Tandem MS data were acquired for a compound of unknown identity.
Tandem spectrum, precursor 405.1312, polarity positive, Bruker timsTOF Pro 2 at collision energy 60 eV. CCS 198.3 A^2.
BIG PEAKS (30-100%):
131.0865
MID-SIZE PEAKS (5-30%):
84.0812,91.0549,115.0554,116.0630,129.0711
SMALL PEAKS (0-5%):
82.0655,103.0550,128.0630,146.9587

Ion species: [M+H]+. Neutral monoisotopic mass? 404.1228. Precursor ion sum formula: C20H25N2O3S2+. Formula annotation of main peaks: 131.0865 C10H11+; 129.0711 C10H9+; 116.0630 C9H8+; 115.0554 C9H7+; 91.0549 C7H7+; 84.0812 C5H10N+. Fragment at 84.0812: C5H10N+. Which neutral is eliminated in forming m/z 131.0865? C10H14N2O3S2. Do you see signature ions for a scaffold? 91.0549 = benzyl/tropylium; 84.0812 = tetrahydropyridinium (piperidine type). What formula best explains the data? C20H24N2O3S2. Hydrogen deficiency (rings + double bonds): 10. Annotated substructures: amide; sulfonamide; benzene ring; piperidine; thiophene. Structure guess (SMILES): O=C(Cc1ccc2c(c1)CCC2)N1CCC(NS(=O)(=O)c2cccs2)CC1. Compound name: N-{1-[2-(2,3-dihydro-1H-inden-5-yl)acetyl]piperidin-4-yl}thiophene-2-sulfonamide.
